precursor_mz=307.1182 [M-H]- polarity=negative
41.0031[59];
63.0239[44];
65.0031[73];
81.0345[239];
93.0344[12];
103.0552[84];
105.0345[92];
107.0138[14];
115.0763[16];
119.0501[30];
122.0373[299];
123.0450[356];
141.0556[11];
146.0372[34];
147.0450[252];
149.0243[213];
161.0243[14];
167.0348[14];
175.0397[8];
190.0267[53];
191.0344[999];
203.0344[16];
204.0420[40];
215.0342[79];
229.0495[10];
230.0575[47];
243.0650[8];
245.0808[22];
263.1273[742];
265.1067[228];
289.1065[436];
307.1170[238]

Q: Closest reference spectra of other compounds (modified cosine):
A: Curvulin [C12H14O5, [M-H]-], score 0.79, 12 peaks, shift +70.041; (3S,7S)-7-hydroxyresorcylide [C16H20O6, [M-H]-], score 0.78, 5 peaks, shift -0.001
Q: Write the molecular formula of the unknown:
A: C16H20O6
Q: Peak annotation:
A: 289.1065 C16H17O5-; 265.1067 C14H17O5-; 263.1273 C15H19O4-
Q: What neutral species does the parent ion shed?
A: H2O (water) to 289.1065, CO2 (carbon dioxide) to 263.1273
Q: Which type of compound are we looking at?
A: Phenylpropanoids and polyketides > Macrolides and analogues
Q: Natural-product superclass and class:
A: Polyketides; Macrolides; Zearalenones
Q: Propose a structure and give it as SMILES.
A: CC1CCCC(O)CC(=O)c2c(O)cc(O)cc2CC(=O)O1
Q: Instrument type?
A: Orbitrap ID-X, MSn scans merged into one pseudo-MS2
Q: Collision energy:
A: merged NCE 20/30/40/60
